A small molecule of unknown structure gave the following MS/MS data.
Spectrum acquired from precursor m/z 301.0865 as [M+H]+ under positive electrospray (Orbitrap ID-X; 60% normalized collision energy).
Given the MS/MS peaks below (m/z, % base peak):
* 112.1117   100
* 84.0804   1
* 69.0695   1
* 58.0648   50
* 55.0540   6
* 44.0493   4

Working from [M+H]+: M = 301.0865 - 1.0073 = 300.0792 Da.
formula_candidates=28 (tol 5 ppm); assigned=C14H18Cl2N2O; error=-1.3 ppm; rdbe=6
The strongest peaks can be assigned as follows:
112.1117 C7H14N+, loss of C7H5Cl2NO
58.0648 C3H8N+, loss of C11H11Cl2NO
55.0540 C4H7+, loss of C10H12Cl2N2O
44.0493 C2H6N+, loss of C12H13Cl2NO
Fragment-to-structure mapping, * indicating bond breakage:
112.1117 *CN1CCCCCC1
Which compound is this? 2-(1-azepanyl)-N-(3,5-dichlorophenyl)acetamide, C14H18Cl2N2O, SMILES O=C(CN1CCCCCC1)Nc1cc(Cl)cc(Cl)c1.
